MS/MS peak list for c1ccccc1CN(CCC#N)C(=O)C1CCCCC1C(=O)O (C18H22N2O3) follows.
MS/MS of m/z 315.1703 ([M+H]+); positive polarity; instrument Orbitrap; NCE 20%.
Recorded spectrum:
         m/e       Height          ion
     91.0541         1000        C7H7+
    297.1599          542  C18H21N2O2+
    161.1073          149    C10H13N2+
    120.0807           20      C8H10N+
